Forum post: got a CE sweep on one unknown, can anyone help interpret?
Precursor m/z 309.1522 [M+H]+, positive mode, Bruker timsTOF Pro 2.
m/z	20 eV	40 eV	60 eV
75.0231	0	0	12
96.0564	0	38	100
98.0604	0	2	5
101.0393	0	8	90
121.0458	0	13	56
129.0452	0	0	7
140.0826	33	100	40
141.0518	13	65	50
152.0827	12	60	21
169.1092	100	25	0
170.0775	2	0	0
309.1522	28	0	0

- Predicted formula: C15H18F2N4O
- Predicted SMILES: CC(NCc1nnc2n1CCOCC2)c1ccc(F)cc1F
